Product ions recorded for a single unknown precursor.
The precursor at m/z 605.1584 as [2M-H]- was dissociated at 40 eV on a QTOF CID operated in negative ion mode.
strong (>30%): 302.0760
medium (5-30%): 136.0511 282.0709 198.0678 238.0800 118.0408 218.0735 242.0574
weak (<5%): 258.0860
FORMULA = C12H12F3N3O3
SMILES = Nc1ccncc1C(=O)N1CC(C(=O)O)C(C(F)(F)F)C1
